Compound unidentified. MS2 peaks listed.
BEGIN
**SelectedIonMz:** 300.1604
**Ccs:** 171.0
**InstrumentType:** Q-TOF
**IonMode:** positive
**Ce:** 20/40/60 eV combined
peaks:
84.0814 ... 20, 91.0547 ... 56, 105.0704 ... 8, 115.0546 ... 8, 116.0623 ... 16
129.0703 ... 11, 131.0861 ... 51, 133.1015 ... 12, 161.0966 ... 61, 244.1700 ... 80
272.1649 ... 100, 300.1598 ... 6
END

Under [M+H-H2O]+, neutral M equals 300.1604 + 17.0033 = 317.1637 Da.
We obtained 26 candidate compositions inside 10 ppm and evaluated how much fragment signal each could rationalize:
C18H23NO4 +3.1 ppm, 100%
C8H21F2N7O4 +4.3 ppm, 85%
C12H24N5O3P +6.3 ppm, 100%
Fragment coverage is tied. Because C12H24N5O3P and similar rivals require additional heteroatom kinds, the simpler C18H23NO4 is chosen (+3.1 ppm; RDBE 8).
The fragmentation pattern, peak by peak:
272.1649 C17H22NO2+, loss of carbon monoxide (CO)
244.1700 C16H22NO+, loss of C2O2
161.0966 C11H13O+, loss of C7H9NO2
133.1015 C10H13+, loss of C8H9NO3
131.0861 C10H11+, loss of C8H11NO3
129.0703 C10H9+, loss of C8H13NO3
116.0623 C9H8+, loss of C9H14NO3
91.0547 C7H7+, loss of C11H15NO3; benzyl/tropylium
84.0814 C5H10N+, loss of C13H12O3
Give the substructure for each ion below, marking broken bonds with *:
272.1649 *CC1CN(C(=O)C2(Cc3ccccc3)CCC2)CCO1
91.0547 *Cc1ccccc1
Compound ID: 2-[4-(1-benzylcyclobutanecarbonyl)morpholin-2-yl]acetic acid; molecular formula C18H23NO4; SMILES O=C(O)CC1CN(C(=O)C2(Cc3ccccc3)CCC2)CCO1
